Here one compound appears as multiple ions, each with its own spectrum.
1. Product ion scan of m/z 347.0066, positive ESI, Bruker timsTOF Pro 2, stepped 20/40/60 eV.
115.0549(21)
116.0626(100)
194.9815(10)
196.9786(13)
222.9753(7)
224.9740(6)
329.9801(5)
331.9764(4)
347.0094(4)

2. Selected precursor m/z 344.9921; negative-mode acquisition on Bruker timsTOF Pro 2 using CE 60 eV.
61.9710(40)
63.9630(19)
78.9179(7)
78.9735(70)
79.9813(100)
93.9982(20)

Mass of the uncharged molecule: 345.9993 from 347.0066 as [M+H]+; 345.9994 from 344.9921 as [M-H]-.
Neutral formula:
C12H15BrN2O3S
Major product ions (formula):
from the [M+H]+ precursor, 329.9801 C12H13BrNO3S+; 222.9753 C10H8BrO+; 194.9815 C9H8Br+; 116.0626 C9H8+; 115.0549 C9H7+
Annotated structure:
NS(=O)(=O)CCNC(=O)C1(c2ccc(Br)cc2)CC1
